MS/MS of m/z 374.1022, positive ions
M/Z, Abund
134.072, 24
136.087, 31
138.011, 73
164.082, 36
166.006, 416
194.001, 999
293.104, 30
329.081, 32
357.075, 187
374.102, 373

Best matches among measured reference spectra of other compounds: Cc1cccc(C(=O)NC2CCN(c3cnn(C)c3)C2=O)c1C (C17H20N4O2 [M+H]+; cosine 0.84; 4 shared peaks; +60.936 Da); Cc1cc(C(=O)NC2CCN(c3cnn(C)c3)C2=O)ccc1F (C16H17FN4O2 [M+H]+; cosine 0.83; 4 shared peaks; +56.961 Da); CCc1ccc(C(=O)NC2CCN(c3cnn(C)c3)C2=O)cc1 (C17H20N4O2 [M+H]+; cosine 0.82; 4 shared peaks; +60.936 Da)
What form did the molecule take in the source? [M+H]+
Which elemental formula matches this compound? C17H16ClN5O3
Give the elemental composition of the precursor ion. C17H17ClN5O3+
What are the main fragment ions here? 357.075 C17H14ClN4O3+; 194.001 C9H5ClNO2+; 166.006 C8H5ClNO+
Annotated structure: Cn1ncc2c1CCN(C(=O)c1cc3c(cc1Cl)NC(=O)C3)C2C(N)=O
Instrument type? Bruker timsTOF Pro 2
Collision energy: 20/40/60 eV combined
Collision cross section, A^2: 192.8
